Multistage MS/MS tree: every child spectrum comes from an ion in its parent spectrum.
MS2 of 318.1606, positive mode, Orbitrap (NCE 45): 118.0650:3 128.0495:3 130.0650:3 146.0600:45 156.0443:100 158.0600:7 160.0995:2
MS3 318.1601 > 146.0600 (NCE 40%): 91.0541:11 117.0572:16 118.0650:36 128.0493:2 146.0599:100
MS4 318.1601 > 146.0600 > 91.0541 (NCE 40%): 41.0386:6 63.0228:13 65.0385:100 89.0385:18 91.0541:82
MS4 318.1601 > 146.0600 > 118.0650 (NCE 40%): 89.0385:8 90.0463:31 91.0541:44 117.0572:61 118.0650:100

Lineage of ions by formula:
C20H20N3O+ -(C11H12N2)-> C9H8NO+ -(C2HNO)-> C7H7+
C20H20N3O+ -(C11H12N2)-> C9H8NO+ -(CO)-> C8H8N+
Name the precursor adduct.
[M+H]+
Empirical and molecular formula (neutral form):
C20H19N3O
Elucidated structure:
O=C(c1cncc2ccccc12)N1CCN(c2ccccc2)CC1
